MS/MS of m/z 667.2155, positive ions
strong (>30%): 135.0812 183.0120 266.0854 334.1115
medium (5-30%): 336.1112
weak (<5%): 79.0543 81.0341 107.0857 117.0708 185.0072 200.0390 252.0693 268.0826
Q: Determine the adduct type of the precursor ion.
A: [2M+H]+
Q: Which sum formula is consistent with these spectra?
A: C17H19NO4S
Q: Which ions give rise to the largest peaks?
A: 334.1115 C17H20NO4S+; 266.0854 C13H16NO3S+; 183.0120 C8H7O3S+; 135.0812 C9H11O+
Q: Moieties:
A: amide, sulfone, benzene ring, piperidine, furan
Q: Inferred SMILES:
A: CS(=O)(=O)c1cccc(C(=O)N2CCCCC2c2ccco2)c1
Q: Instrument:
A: Bruker timsTOF Pro 2
Q: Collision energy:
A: stepped 20/40/60 eV
Q: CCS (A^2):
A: 244.4
